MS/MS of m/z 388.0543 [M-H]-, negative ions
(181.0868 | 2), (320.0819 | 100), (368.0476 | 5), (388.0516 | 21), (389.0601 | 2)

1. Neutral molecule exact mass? 389.0612
2. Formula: C15H17ClFN3O4S
3. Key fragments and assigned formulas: 368.0476 C15H15ClN3O4S-
4. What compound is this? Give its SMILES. Cc1noc(C2CCC(CNS(=O)(=O)Cc3cc(Cl)ccc3F)O2)n1
5. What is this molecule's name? 1-(5-chloro-2-fluorophenyl)-N-{[(2R,5S)-5-(3-methyl-1,2,4-oxadiazol-5-yl)oxolan-2-yl]methyl}methanesulfonamide
6. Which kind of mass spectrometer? Bruker timsTOF Pro 2
7. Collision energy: 20 eV
8. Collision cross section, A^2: 187.1
